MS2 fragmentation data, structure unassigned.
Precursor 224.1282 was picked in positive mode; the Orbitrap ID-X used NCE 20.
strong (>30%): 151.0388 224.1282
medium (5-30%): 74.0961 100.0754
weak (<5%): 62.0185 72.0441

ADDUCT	[M+H]+
NEUTRAL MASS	223.1208
FORMULA	C12H17NO3
SMILES	CCN(CC)C(=O)c1ccc(O)c(OC)c1
NAME	Ethamivan
